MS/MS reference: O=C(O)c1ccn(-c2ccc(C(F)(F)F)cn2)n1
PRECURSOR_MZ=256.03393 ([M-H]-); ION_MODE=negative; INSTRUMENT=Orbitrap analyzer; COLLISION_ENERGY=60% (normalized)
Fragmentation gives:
50.00314 / 23 C3N-; 65.01399 / 52 C3HN2-
74.00309 / 12 C5N-; 94.00931 / 61
98.00314 / 18; 114.01552 / 83
118.00931 / 21; 125.01400 / 13 C8HN2-
138.01546 / 21; 145.02008 / 12
161.03242 / 100; 165.02622 / 31
